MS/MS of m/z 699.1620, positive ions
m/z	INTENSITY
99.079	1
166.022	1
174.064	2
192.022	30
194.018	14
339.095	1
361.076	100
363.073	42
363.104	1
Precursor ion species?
[2M+Na]+
What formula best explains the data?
C16H19ClN2O2S
Molecular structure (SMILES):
CN(C(=O)c1c(Cl)c2ccccc2n1C)C1CCS(=O)CC1
Instrument:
Bruker timsTOF Pro 2
Energy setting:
60 eV
CCS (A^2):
244.2
